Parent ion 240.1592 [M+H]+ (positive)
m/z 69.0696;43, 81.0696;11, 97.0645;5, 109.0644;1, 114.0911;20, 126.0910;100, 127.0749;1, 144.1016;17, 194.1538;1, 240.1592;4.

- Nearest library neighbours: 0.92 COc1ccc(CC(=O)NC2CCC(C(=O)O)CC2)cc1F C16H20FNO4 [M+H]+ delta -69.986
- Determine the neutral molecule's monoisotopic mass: 239.1521
- Best-fit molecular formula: C13H21NO3
- Tentative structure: C1CC(NC(=O)C2CCCC2)CCC1C(=O)O
- Instrument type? Orbitrap ID-X
- Energy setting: NCE 30
